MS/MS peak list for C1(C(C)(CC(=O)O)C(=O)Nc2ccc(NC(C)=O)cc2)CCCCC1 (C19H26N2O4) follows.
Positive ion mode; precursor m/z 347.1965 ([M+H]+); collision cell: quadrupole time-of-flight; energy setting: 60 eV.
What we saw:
strong (>30%): 107.061
medium (5-30%): 67.054 80.049 81.070 92.050 109.076 109.102 151.087
weak (<5%): 79.054 91.055 133.076 135.056
